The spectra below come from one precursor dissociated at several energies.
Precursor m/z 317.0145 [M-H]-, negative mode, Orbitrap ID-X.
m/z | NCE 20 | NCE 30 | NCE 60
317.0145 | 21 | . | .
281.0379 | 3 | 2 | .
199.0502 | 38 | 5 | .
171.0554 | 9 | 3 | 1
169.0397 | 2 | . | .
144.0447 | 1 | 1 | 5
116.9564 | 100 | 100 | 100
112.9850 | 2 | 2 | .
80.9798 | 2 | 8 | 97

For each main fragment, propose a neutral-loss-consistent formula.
199.0502 C11H7N2O2-; 116.9564 C4H2ClS-; 80.9798 C4HS-
Give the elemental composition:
C15H11ClN2O2S
2D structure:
O=C(NCc1cncc(-c2ccoc2)c1)c1ccc(Cl)s1
